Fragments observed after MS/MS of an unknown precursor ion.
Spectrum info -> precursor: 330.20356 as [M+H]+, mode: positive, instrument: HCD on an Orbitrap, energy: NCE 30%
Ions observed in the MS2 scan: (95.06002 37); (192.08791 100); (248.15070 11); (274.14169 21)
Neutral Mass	329.1964
Precursor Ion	C16H24N7O+
Fragments	274.14169 C12H16N7O+, 248.15070 C12H18N5O+, 192.08791 C8H10N5O+, 95.06002 C5H7N2+
Neutral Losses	C4H8 (butene) to 274.14169
Formula	C16H23N7O
Rdbe	9
Groups	methoxy; aniline nitrogen; pyrazole; pyrimidine
Smiles	COc1nc(N(C)Cc2cnn(C)c2)nc2c1cnn2C(C)(C)C
